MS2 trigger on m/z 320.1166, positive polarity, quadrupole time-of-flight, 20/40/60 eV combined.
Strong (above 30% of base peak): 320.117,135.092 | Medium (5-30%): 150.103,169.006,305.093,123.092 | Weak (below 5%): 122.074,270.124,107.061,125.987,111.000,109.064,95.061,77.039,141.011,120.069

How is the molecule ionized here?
[M+H]+
MONOISOTOPIC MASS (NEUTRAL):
319.1088
Precursor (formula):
C16H19ClN3O2+
Top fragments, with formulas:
305.093 C15H16ClN3O2+, 169.006 C8H6ClO2+, 150.103 C8H12N3+, 135.092 C8H11N2+, 123.092 C7H11N2+
What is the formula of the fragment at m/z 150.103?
C8H12N3+
Losses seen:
CH3 (a methyl radical) to 305.093
What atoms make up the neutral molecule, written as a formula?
C16H18ClN3O2
What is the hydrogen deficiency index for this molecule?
9
What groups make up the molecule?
amide, methoxy, benzene ring, imidazole, aryl chloride
Putative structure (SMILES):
c1nc2n(c1CNC(=O)c1ccc(OC)c(Cl)c1)CCCC2
